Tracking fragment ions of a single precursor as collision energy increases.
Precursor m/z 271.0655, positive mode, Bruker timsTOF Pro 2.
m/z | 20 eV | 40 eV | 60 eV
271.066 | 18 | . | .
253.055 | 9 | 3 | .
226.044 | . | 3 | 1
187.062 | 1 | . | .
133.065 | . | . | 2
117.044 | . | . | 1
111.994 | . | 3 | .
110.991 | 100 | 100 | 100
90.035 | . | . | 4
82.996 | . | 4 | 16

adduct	[M+H]+
fragments	110.991 C5H3OS+, 82.996 C4H3S+
formula	C13H10N4OS
name	N-[2-(1H-1,2,4-triazol-1-yl)phenyl]thiophene-2-carboxamide
smiles	O=C(Nc1ccccc1-n1cncn1)c1cccs1
